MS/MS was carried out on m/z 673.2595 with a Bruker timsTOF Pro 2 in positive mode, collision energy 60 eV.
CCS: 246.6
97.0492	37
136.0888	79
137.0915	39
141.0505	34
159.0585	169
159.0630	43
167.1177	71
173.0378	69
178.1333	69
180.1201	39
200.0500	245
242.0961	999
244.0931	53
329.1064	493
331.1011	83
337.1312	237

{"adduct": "[2M+H]+", "formula": "C15H20N4O3S", "fragments": "173.0378 C6H9N2O2S+", "groups": "sulfonamide, pyridine, pyrrolidine, imidazole", "smiles": "CC(C)n1cnc(S(=O)(=O)N2CCC(Oc3cccnc3)C2)c1"}
